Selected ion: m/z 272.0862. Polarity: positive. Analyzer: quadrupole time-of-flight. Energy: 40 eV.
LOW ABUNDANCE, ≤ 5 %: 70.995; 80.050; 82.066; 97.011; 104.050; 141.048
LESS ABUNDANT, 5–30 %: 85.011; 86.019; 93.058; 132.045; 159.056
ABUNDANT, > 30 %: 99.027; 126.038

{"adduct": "[M+H]+", "formula": "C14H13N3OS", "smiles": "c1(CC)csc(Cn2ncc3ccccc3c2=O)n1"}
